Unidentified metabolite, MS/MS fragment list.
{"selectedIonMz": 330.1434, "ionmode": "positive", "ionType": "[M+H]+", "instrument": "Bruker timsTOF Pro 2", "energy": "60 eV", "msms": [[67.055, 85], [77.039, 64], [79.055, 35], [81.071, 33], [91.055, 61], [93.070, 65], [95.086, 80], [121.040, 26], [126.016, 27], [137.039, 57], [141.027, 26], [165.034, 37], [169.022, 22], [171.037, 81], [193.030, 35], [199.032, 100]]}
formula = C15H18F3N3O2
groups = methoxy; urea; pyridine; pyrrolidine; trifluoromethyl
smiles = COc1ccc(NC(=O)N2CCC(C3CC3)C2)c(C(F)(F)F)n1
